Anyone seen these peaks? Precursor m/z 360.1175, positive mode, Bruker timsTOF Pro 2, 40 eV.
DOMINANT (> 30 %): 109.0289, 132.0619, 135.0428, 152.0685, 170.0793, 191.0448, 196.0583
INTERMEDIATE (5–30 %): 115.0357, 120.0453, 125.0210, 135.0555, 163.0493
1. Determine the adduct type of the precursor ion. [M+H]+
2. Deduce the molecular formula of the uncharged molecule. C15H16F3N3O4
3. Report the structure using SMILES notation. Cc1occc1-c1cc(NC(=O)N2CCC(O)(C(F)(F)F)CC2)no1
